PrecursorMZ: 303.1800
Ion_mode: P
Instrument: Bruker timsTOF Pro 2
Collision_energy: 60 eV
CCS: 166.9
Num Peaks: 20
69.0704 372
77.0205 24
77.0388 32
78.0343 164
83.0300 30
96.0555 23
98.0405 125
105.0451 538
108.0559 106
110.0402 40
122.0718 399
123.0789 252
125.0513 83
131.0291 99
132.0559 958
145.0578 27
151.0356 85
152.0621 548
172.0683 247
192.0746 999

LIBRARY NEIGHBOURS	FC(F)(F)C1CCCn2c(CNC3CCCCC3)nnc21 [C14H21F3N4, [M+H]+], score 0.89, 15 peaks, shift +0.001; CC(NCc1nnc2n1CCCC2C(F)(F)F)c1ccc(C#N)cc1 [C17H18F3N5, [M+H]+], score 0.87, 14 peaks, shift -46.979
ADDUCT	[M+H]+
FORMULA	C14H21F3N4
PRECURSOR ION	C14H22F3N4+
FRAGMENTS	192.0746 C7H9F3N3+, 172.0683 C7H8F2N3+, 152.0621 C7H7FN3+, 132.0559 C7H6N3+, 123.0789 C6H9N3+, 122.0718 C6H8N3+, 105.0451 C6H5N2+, 69.0704 C5H9+
GROUPS	tertiary amine; trifluoromethyl; prenyl
NAME	methyl(3-methylbut-2-en-1-yl){[8-(trifluoromethyl)-5H,6H,7H,8H-[1,2,4]triazolo[4,3-a]pyridin-3-yl]methyl}amine
SMILES	CC(C)=CCN(C)Cc1nnc2n1CCCC2C(F)(F)F
